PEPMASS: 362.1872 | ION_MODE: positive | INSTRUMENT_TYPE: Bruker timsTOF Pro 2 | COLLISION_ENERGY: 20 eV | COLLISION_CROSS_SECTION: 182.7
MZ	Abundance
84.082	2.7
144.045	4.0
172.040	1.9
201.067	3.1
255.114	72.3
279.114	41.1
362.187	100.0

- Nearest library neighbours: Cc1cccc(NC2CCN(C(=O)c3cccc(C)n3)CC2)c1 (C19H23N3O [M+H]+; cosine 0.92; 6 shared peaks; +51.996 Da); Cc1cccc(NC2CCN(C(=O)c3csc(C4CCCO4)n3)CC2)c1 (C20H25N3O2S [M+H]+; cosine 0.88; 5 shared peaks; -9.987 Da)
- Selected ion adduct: [M+H]+
- Chemical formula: C22H23N3O2
- Can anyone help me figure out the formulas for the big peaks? 255.114 C15H15N2O2+, 201.067 C11H9N2O2+, 144.045 C9H6NO+
- functional_groups: amide, aniline nitrogen, benzene ring, pyridine, piperidine
- Identified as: 2-{4-[(2-methylphenyl)amino]piperidine-1-carbonyl}-1,4-dihydroquinolin-4-one
- What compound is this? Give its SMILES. c1ccc(C)c(NC2CCN(C(=O)c3cc(=O)c4ccccc4[nH]3)CC2)c1
